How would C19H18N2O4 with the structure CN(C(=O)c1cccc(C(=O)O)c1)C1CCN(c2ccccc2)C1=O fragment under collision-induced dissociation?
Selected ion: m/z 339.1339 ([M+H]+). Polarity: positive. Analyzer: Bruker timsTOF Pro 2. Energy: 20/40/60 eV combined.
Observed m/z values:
Ion at 93.034, int. 26 "C6H5O+"
Ion at 106.066, int. 43 "C7H8N+"
Ion at 121.029, int. 263 "C7H5O2+"
Ion at 149.025, int. 1000 "C8H5O3+"
Ion at 189.103, int. 21 "C11H13N2O+"
Ion at 321.124, int. 211 "C19H17N2O3+"
Ion at 339.135, int. 263 "C19H19N2O4+"
Collision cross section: 183.8
